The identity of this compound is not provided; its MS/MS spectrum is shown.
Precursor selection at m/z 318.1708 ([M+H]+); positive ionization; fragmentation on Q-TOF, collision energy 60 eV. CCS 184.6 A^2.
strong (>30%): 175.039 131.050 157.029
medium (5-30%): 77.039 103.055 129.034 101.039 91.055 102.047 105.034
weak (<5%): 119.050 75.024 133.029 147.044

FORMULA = C18H23NO4
GROUPS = carboxylic acid, tertiary amine, benzene ring, pyrrolidine, furan
SMILES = C1CC(OCC(C)C)CN1Cc1ccc2oc(C(=O)O)cc2c1
